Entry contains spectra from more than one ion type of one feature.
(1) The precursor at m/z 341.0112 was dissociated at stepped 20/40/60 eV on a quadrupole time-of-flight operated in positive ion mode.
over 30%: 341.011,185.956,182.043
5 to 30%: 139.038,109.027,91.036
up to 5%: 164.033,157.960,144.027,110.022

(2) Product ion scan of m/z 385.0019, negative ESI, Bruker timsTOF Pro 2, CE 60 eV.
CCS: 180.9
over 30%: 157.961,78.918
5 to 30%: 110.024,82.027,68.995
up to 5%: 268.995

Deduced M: 340.0039 from 341.0112 as [M+H]+, 340.0037 from 385.0019 as [M+HCOO]-.
Suggest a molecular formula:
C11H12BrF3N2O2
What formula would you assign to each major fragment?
from the [M+HCOO]- precursor, 157.961 C5H5BrN-; 110.024 C5H4NO2-; 78.918 Br-; 68.995 CF3-
Best-matching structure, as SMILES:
Cn1cc(Br)cc1C(=O)N1CCC(O)(C(F)(F)F)C1
